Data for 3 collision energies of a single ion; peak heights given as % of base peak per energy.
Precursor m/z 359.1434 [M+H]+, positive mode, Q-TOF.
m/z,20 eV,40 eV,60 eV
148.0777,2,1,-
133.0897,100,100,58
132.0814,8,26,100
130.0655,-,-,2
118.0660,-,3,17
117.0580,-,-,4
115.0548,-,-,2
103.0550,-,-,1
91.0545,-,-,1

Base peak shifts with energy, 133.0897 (C9H11N+) first, then 132.0814 (C9H10N+) at the top of the ramp.
1. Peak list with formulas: 133.0897 C9H11N+; 132.0814 C9H10N+; 118.0660 C8H8N+
2. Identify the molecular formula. C19H22N2O3S
3. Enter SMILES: CC(C)C(=O)Nc1ccc(S(=O)(=O)N2CCCc3ccccc32)cc1
4. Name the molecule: 2-methyl-N-[4-(1,2,3,4-tetrahydroquinoline-1-sulfonyl)phenyl]propanamide
